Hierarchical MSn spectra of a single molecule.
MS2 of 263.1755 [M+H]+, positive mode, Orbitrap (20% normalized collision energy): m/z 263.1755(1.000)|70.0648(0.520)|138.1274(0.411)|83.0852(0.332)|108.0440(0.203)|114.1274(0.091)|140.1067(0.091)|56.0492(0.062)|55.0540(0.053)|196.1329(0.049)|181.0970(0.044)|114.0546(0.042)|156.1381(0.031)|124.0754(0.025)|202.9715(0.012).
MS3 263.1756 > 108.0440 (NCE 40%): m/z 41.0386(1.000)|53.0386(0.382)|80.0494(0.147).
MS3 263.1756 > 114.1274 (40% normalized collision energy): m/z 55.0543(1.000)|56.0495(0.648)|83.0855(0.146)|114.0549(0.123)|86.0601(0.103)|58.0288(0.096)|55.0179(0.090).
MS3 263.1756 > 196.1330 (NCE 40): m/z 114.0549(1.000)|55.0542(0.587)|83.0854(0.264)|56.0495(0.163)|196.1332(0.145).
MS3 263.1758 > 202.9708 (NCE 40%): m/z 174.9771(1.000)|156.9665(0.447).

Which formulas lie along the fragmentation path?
C15H23N2O2+ -(C9H17NO)-> C6H6NO+
C15H23N2O2+ -(C8H7NO2)-> C7H16N+
So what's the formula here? C15H22N2O2
Connectivity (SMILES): CN(CC1CCCC1)C(=O)Cc1cc(C2CC2)no1
